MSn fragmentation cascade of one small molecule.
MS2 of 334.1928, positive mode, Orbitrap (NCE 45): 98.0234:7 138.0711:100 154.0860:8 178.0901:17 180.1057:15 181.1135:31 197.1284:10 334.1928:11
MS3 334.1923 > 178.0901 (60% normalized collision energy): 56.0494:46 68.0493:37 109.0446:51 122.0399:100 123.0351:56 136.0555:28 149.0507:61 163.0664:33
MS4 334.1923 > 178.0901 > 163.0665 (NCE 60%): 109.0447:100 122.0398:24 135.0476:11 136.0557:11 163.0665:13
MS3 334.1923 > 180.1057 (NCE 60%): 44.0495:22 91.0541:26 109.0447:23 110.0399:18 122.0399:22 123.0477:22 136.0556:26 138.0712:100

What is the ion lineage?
C18H25FN3O2+ -(C8H14NO2)-> C10H11FN2+ -(CH3)-> C9H8FN2+
C18H25FN3O2+ -(C8H12NO2)-> C10H13FN2+
Which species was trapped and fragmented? [M+H]+
Formula: C18H24FN3O2
Structure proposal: CC(C)CN1C(=O)CC(N2CCN(c3ccc(F)cc3)CC2)C1=O
